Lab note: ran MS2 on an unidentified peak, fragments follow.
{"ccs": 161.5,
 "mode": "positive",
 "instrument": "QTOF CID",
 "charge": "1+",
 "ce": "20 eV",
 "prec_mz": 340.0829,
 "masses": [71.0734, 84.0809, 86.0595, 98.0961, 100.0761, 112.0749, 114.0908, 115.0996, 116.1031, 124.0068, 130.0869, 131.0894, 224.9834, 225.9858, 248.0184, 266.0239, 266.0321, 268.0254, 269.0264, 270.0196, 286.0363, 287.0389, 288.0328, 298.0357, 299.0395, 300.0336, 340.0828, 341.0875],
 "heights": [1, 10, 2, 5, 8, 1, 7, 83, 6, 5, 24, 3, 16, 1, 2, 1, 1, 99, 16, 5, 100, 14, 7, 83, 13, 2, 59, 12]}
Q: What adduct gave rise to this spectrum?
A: [M+H]+
Q: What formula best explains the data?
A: C13H16F3NO4S
Q: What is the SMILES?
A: CCC1CN(S(=O)(=O)c2ccccc2OC(F)(F)F)CCO1
